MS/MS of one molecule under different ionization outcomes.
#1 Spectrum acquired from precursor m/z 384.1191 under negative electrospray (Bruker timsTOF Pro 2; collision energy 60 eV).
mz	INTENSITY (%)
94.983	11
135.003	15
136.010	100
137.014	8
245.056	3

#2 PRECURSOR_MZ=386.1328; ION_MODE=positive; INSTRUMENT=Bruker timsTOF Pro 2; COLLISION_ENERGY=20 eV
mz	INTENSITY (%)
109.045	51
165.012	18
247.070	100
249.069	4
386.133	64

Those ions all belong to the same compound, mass 385.1264 from 384.1191 as [M-H]-; 385.1255 from 386.1328 as [M+H]+.
- What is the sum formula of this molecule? C20H20FN3O2S
- Main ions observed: from the [M-H]- precursor, 245.056 C13H10FN2S-, 136.010 C6H4N2S-, 135.003 C6H3N2S-
- SMILES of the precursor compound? Cc1nn(Cc2ccc(F)cc2)c2sc(C(=O)NC3CC34CC(O)C4)cc12
